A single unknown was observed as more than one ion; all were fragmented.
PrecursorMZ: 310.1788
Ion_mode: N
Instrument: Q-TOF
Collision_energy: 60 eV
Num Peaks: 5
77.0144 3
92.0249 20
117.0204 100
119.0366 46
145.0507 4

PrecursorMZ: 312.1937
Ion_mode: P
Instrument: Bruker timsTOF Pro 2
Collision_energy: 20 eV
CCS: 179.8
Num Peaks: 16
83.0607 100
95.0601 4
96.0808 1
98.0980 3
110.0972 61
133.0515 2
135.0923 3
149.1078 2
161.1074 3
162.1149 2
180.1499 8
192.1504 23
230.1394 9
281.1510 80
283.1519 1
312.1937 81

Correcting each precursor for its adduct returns 311.1861 from 310.1788 as [M-H]-, 311.1864 from 312.1937 as [M+H]+.
Formula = C16H21N7
Fragments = from the [M+H]+ precursor, 281.1510 C15H17N6+; 230.1394 C12H16N5+; 192.1504 C11H18N3+; 110.0972 C7H12N+; 83.0607 C4H7N2+
Name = 5-({[(2R,3S)-1-methyl-2-(1-methyl-1H-imidazol-5-yl)piperidin-3-yl]methyl}amino)pyrazine-2-carbonitrile
Smiles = CN1CCCC(CNc2cnc(C#N)cn2)C1c1cncn1C
